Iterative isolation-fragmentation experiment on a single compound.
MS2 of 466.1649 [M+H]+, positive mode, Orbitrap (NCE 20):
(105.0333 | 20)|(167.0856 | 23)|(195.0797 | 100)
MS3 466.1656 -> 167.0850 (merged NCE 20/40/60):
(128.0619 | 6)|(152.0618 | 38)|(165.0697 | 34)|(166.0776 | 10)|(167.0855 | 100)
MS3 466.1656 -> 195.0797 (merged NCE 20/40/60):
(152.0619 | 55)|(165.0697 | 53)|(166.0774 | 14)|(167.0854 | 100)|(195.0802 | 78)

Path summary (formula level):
C29H24NO5+ -(C16H13NO5)-> C13H11+
C29H24NO5+ -(C15H13NO4)-> C14H11O+
{"formula": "C29H23NO5", "smiles": "O=C(OC(C(=O)c1ccccc1)c1ccccc1)c1cccc(N2C(=O)C3CC=CCC3C2=O)c1", "name": "2-oxo-1,2-diphenylethyl 3-(1,3-dioxo-1,3,3a,4,7,7a-hexahydro-2H-isoindol-2-yl)benzoate"}
